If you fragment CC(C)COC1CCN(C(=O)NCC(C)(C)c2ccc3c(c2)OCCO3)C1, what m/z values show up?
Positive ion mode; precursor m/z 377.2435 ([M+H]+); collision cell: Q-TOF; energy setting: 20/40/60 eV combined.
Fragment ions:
70.066 284 C4H8N+
86.025 36
88.077 24 C4H10NO+
114.056 70 C5H8NO2+
121.065 21 C8H9O+
123.045 26 C7H7O2+
136.053 27 C8H8O2+
137.060 28 C8H9O2+
144.139 993 C8H18NO+
149.060 419 C9H9O2+
163.076 40 C10H11O2+
170.118 317 C9H16NO2+
187.145 228 C9H19N2O2+
191.108 199 C12H15O2+
234.114 34 C13H16NO3+
241.192 59 C13H25N2O2+
377.244 999 C21H33N2O4+
